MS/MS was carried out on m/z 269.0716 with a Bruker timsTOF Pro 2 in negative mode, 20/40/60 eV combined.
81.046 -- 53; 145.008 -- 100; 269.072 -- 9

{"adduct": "[M-H]-", "candidate_formulas": "C10H14N4O3S (+0.8 ppm), C10H11F5N2O (-1.0 ppm), C7H15FN4O4S (-3.4 ppm), C9H19ClN2O3S (-6.0 ppm), C17H15ClO (-8.4 ppm); 32 CHNOPSFCl formulas within 10 ppm", "formula": "C10H14N4O3S", "precursor_ion": "C10H13N4O3S-", "rdbe": "6", "smiles": "CC(C)c1cc(NS(=O)(=O)c2cnn(C)c2)no1"}
